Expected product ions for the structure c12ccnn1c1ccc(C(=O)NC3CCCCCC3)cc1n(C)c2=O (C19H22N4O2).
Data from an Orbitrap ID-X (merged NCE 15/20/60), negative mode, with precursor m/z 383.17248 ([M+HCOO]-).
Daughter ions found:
Major: [44.99771, 337.16712]
Moderate: [198.06639, 216.07678, 172.08727]
Minor: [383.17081]
